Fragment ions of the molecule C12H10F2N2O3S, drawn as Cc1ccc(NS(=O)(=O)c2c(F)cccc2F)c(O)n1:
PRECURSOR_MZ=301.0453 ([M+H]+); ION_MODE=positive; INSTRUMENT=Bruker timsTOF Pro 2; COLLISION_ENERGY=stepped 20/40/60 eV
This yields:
> 124.064[1.00] (C6H8N2O+)
> 95.061[0.31] (C5H7N2+)
> 96.068[0.10] (C5H8N2+)
> 123.056[0.02] (C6H7N2O+)
CCS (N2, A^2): 156.6
